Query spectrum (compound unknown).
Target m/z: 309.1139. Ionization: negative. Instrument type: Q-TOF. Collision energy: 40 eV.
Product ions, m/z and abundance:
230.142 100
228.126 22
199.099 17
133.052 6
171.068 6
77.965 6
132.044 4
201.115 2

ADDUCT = [M-H]-
FRAGMENTS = 230.142 C12H16N5-; 228.126 C12H14N5-; 199.099 C11H11N4-; 171.068 C9H7N4-; 133.052 C6H5N4-
FORMULA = C12H18N6O2S
RDBE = 7
SMILES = c1nc(N2CCCC(CNS(N)(=O)=O)C2)c2cc[nH]c2n1
